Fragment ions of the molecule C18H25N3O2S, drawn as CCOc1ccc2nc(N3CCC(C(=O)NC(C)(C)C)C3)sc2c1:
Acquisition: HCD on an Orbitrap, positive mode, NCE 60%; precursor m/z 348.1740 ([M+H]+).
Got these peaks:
275.085  999 [C14H15N2O2S+]
247.053  896 [C12H11N2O2S+]
229.043  382 [C12H9N2OS+]
247.090  363 [C13H15N2OS+]
57.070  273 [C4H9+]
219.059  263 [C11H11N2OS+]
246.046  226 [C12H10N2O2S+]
257.074  131 [C14H13N2OS+]
218.051  130 [C11H10N2OS+]
292.112  104 [C14H18N3O2S+]
202.032  61 [C11H8NOS+]
274.102  50
